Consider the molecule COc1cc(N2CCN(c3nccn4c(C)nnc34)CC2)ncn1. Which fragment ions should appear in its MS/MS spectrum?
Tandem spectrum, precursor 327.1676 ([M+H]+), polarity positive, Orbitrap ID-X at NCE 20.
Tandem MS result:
Abundant (> 30 %):
327.167 [C15H19N8O+]
Less abundant (5–30 %):
152.082 [C7H10N3O+]; 176.093 [C8H10N5+]; 178.098 [C9H12N3O+]
